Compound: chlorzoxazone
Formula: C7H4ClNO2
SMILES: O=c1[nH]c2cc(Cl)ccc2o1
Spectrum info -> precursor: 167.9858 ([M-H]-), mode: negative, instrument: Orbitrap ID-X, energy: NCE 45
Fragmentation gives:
[76.0188, 0.11] [132.0087, 1.00] [167.9854, 0.51]
